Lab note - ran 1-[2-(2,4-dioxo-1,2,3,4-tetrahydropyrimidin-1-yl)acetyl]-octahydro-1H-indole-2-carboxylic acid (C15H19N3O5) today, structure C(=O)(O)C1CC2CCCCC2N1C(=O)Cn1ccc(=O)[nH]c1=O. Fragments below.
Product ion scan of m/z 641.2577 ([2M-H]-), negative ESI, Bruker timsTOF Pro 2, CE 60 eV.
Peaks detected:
233.129 (int. 999)
320.124 (int. 731) "C15H18N3O5-"
111.020 (int. 691) "C4H3N2O2-"
277.119 (int. 309)
168.103 (int. 264) "C9H14NO2-"
151.015 (int. 205) "C6H3N2O3-"
276.135 (int. 198) "C14H18N3O3-"
108.009 (int. 97) "C5H2NO2-"
CCS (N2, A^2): 250.6
